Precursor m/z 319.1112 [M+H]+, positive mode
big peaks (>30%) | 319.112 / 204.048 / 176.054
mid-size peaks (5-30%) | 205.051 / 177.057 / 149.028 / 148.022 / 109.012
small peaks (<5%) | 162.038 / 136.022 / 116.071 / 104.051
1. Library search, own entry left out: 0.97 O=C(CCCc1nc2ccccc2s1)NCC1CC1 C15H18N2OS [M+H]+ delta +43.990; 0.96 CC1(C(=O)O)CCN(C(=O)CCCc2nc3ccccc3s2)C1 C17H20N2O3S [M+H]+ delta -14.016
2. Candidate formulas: C16H18N2O3S (+0.3 ppm), C19H14F4 (+2.4 ppm), C16H16ClFN4 (-2.6 ppm), C14H15FN6S (-7.5 ppm), C13H20Cl2N4O (+7.9 ppm); 65 CHNOPSFCl formulas within 10 ppm
3. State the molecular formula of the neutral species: C16H18N2O3S
4. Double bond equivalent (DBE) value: 9
5. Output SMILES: O=C(O)C1CCCN1C(=O)CCCc1nc2ccccc2s1
6. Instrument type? Bruker timsTOF Pro 2
7. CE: 20/40/60 eV combined
8. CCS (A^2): 168.7
